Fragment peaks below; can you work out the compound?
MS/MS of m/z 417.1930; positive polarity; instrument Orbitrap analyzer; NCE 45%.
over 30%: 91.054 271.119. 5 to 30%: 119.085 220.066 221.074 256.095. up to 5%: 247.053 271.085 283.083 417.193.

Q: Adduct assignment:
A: [M+H]+
Q: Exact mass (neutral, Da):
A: 416.1848
Q: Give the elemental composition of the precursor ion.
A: C24H25N4O3+
Q: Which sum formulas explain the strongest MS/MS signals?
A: 283.083 C14H11N4O3+; 271.119 C14H15N4O2+; 91.054 C7H7+
Q: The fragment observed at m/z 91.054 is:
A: C7H7+
Q: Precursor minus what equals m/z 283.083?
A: C10H14
Q: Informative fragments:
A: 91.054 = benzyl/tropylium
Q: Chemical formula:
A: C24H24N4O3
Q: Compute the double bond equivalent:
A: 15
Q: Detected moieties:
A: amide, methoxy, benzene ring, imidazole
Q: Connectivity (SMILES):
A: CCC(C(=O)Nc1cc(-c2cn3nc(OC)ccc3n2)ccc1OC)c1ccccc1
